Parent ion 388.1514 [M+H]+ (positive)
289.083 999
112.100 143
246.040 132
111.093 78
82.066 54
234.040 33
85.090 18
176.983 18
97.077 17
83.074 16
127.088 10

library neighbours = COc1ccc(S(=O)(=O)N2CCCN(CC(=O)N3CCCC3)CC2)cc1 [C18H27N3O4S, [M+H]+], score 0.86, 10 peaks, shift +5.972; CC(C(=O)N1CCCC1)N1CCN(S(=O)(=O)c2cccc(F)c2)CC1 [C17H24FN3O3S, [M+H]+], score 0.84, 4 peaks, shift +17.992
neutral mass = 387.1428
formula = C17H23F2N3O3S
precursor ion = C17H24F2N3O3S+
fragments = 289.083 C12H15F2N2O2S+, 246.040 C10H10F2NO2S+, 112.100 C6H12N2+
smiles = O=C(CN1CCCN(S(=O)(=O)c2cc(F)cc(F)c2)CC1)N1CCCC1
instrument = Bruker timsTOF Pro 2
collision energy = 40 eV
